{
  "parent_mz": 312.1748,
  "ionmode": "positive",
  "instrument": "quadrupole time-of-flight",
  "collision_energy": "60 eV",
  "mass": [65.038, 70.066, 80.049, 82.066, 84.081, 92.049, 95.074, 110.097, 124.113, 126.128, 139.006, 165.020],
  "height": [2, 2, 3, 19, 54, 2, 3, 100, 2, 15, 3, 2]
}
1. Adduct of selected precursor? [M+H]+
2. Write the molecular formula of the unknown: C15H25N3O2S
3. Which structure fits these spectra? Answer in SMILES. Cc1ccncc1S(=O)(=O)N(C)C1CCN(C(C)C)CC1
4. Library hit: N,4-dimethyl-N-[1-(propan-2-yl)piperidin-4-yl]pyridine-3-sulfonamide
